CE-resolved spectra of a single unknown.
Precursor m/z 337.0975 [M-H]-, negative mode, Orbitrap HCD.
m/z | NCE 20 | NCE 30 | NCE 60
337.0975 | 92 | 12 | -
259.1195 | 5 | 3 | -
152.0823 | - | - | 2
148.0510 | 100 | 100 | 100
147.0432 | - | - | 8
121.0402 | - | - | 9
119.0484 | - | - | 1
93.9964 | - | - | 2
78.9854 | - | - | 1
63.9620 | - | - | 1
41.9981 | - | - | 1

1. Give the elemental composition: C14H18N4O4S
2. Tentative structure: S(C)(=O)(=O)N1CCC(c2nc(-c3ccc(C)[nH]c3=O)no2)CC1
